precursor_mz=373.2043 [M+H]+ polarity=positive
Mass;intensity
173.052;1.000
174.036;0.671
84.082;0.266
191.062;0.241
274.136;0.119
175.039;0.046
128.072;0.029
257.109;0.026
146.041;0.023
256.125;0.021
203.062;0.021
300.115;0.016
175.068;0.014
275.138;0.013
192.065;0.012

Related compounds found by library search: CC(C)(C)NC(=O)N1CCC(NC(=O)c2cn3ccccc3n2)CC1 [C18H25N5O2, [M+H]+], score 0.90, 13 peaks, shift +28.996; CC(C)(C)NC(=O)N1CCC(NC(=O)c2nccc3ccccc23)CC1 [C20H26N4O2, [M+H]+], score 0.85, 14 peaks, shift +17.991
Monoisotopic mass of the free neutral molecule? 372.1962
Possible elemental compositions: C20H25FN4O2 (+2.3 ppm), C12H29FN6O4S (+4.1 ppm), C17H26F6N2 (-8.0 ppm); 63 CHNOPSFCl formulas within 10 ppm
From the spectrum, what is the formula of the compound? C20H25FN4O2
Formula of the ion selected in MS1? C20H26FN4O2+
Notable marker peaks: 84.082 = tetrahydropyridinium (piperidine type)
Best-matching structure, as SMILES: CC(C)(C)NC(=O)N1CCC(NC(=O)c2cc(F)cc3cccnc23)CC1
MS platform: Bruker timsTOF Pro 2
CE: 40 eV
Collision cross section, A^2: 187.2
